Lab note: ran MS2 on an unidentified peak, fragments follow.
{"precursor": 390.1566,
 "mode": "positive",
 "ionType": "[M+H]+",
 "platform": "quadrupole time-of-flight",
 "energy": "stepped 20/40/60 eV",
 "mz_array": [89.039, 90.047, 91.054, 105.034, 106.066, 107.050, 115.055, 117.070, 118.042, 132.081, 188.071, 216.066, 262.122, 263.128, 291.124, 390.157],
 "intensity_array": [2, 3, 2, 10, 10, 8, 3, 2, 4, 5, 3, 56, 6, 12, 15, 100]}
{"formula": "C21H19N5O3", "smiles": "Cc1nc(-c2cccc(NC(=O)c3ccc(CN4C(=O)CCC4=O)cc3)c2)n[nH]1"}
